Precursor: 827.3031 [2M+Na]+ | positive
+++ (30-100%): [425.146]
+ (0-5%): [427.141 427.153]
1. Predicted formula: C22H21F3N2O2
2. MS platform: Bruker timsTOF Pro 2
3. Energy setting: 20 eV
4. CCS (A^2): 281.8
